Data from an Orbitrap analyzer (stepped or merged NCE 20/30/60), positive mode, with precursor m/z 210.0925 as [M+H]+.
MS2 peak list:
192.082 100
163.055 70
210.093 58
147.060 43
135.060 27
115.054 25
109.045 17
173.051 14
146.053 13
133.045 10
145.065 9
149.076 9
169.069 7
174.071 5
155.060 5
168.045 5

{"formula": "C11H12FNO2", "smiles": "O=C(O)C1CNCC1c1cccc(F)c1"}
